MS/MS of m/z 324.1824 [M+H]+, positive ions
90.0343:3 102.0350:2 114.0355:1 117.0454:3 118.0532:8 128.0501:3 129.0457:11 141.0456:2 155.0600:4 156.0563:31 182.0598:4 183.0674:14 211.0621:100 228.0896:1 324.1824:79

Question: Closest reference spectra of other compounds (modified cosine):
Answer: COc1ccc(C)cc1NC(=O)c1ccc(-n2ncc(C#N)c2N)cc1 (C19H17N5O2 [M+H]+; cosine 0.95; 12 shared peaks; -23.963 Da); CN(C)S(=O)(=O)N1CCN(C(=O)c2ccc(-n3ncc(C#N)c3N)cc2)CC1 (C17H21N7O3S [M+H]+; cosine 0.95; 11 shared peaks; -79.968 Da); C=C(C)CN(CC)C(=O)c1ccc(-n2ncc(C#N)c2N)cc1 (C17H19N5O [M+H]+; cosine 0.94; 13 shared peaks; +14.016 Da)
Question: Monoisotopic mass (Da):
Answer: 323.1746
Question: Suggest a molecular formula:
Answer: C18H21N5O
Question: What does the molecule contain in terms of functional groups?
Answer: amide; nitrile; benzene ring; pyrrolidine; pyrazole
Question: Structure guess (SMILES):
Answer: C1CC(C(C)C)N(C(=O)c2ccc(-n3ncc(C#N)c3N)cc2)C1
Question: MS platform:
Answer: Bruker timsTOF Pro 2
Question: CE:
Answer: 20/40/60 eV combined
Question: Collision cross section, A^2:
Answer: 187.0
